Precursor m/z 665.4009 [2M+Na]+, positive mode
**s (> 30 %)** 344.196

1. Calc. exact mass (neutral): 321.2052
2. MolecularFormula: C17H27N3O3
3. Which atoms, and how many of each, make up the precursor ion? C34H54N6NaO6+
4. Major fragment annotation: 344.196 C17H27N3NaO3+
5. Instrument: Bruker timsTOF Pro 2
6. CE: 40 eV
7. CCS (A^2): 256.5
